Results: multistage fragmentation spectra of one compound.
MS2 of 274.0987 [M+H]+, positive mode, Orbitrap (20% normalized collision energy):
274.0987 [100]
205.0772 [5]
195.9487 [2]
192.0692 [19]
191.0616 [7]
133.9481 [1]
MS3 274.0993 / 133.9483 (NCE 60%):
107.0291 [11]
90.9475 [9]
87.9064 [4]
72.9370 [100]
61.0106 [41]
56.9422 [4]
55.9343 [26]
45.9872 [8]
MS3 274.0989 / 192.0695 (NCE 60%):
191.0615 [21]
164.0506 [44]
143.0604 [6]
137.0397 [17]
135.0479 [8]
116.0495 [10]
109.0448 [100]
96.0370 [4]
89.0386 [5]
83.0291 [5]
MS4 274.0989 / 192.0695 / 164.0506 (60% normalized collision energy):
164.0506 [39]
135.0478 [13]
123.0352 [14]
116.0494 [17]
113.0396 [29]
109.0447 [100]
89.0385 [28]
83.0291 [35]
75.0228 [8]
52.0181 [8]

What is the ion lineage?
C14H13FN3O2+, minus C4H4NO gives C10H9FN2O+, minus CH2N gives C9H7FNO+
FORMULA	C14H12FN3O2
SMILES	Cn1nccc1-c1ccc(F)cc1OCc1ccon1
